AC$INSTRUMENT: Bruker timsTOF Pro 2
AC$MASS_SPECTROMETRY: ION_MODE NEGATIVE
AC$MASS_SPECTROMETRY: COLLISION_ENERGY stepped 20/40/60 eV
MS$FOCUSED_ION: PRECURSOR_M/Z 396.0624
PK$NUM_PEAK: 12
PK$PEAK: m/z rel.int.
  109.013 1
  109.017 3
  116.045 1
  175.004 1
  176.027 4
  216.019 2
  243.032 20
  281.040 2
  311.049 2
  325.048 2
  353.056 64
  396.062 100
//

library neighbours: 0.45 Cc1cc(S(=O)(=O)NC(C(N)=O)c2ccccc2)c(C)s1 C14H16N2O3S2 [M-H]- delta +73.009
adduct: [M-H]-
candidate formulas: C17H12ClN7O3 (+1.7 ppm), C12H9F6N7O2 (-6.3 ppm), C14H14Cl2FN9 (-9.2 ppm); 198 CHNOPSFCl formulas within 10 ppm
formula: C17H12ClN7O3
fragments: 353.056 C16H10ClN6O2-
neutral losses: CHNO (isocyanic acid) to 353.056
groups: amide, benzene ring, furan, pyrazole, aryl chloride
smiles: NC(=O)c1[nH]nnc1NC(=O)c1cc(-c2ccco2)n(-c2cccc(Cl)c2)n1
name: 4-[1-(3-chlorophenyl)-5-(furan-2-yl)-1H-pyrazole-3-amido]-1H-1,2,3-triazole-5-carboxamide
